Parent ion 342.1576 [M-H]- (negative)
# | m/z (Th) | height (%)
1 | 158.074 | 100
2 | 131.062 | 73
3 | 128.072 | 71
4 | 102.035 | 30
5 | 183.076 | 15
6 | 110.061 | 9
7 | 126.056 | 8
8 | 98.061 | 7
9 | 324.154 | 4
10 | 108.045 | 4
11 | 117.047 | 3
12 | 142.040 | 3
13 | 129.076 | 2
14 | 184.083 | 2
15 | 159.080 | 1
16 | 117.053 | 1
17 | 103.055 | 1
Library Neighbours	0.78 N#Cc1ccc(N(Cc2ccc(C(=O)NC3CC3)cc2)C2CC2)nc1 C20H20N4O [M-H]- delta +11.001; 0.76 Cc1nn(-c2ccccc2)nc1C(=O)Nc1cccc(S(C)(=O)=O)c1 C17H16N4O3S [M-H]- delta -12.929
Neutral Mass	343.1644
Candidate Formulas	C17H21N5O3 (+1.3 ppm), C13H25F3N3O2P (+3.6 ppm), C12H22ClN9O (+3.8 ppm), C14H31ClNO4P (-8.9 ppm); 43 CHNOPSFCl formulas within 10 ppm
Formula	C17H21N5O3
Smiles	Cc1nn(-c2ccccc2)nc1C(=O)NCC1(C(N)=O)CCOCC1
Instrument	Bruker timsTOF Pro 2
Collision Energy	40 eV
Ccs	187.9
